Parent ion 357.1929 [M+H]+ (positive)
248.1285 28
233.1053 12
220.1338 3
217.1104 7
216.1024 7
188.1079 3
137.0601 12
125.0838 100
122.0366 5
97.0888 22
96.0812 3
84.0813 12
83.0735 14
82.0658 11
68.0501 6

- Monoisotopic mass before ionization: 356.1848
- Composition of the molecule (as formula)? C19H24N4O3
- Canonical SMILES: COc1ccccc1OCC(=O)N1CCCC1Cn1cc(C2CC2)nn1
- Annotated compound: 1-[(2S)-2-[(4-cyclopropyl-1H-1,2,3-triazol-1-yl)methyl]pyrrolidin-1-yl]-2-(2-methoxyphenoxy)ethan-1-one
- Instrument: Bruker timsTOF Pro 2
- Collision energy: 40 eV
- CCS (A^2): 176.3
